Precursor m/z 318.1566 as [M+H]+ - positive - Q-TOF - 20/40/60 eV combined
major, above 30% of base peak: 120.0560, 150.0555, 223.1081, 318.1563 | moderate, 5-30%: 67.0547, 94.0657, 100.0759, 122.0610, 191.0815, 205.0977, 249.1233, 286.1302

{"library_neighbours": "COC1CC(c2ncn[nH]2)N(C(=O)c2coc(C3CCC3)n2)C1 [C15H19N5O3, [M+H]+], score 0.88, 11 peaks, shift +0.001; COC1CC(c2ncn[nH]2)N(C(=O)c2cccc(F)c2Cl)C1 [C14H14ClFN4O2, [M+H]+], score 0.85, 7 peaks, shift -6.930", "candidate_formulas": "C14H27Cl2F2N (+1.5 ppm), C15H19N5O3 (+1.7 ppm), C14H24ClN3O3 (-4.1 ppm), C10H25FN3O5P (-7.1 ppm), C9H24ClN5O5 (+8.6 ppm); 31 CHNOPSFCl formulas within 10 ppm", "formula": "C15H19N5O3", "fragments": "223.1081 C11H15N2O3+, 150.0555 C8H8NO2+, 120.0560 C6H6N3+", "rdbe": "9", "groups": "amide, methoxy, pyrrolidine", "smiles": "COC1CC(c2ncn[nH]2)N(C(=O)c2coc(CC3CC3)n2)C1", "name": "5-[(2S,4R)-1-[2-(cyclopropylmethyl)-1,3-oxazole-4-carbonyl]-4-methoxypyrrolidin-2-yl]-1H-1,2,4-triazole"}
